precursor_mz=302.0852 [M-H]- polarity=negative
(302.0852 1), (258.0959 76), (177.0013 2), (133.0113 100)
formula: C16H17NO3S
precursor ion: C16H16NO3S-
fragments: 258.0959 C15H16NOS-; 133.0113 C8H5S-
smiles: O=C(O)CC1CCCCN1C(=O)c1cccc2ccsc12
instrument: Orbitrap ID-X
collision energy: 30% (normalized)
